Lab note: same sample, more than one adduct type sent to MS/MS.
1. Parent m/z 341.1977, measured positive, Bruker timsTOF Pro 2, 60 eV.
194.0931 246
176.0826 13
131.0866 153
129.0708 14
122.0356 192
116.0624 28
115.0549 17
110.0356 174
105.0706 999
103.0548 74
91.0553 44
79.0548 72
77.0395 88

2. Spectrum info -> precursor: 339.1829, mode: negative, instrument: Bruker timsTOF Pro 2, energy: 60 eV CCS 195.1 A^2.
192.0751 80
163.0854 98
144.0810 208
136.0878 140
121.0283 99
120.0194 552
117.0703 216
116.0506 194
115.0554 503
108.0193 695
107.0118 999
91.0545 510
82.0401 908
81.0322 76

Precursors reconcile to 340.1904 from 341.1977 as [M+H]+, 340.1902 from 339.1829 as [M-H]-.
Chemical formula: C19H24N4O2. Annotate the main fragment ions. from the [M-H]- precursor, 120.0194 C5H2N3O-, 115.0554 C9H7-, 108.0193 C4H2N3O-, 91.0545 C7H7-, 82.0401 C3H4N3-. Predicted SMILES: O=C(Nc1ccnn1CC1CCOC1)N1CCCc2ccccc2C1.
